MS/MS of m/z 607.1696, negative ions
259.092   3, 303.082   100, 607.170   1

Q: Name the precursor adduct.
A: [2M-H]-
Q: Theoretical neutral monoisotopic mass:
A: 304.0882
Q: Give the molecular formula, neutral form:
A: C15H16N2O3S
Q: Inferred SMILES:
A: c1(CC(C)NC(=O)c2cc(C(=O)O)cnc2C)ccsc1
Q: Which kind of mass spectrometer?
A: Bruker timsTOF Pro 2
Q: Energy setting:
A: 20 eV
Q: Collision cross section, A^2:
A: 252.0
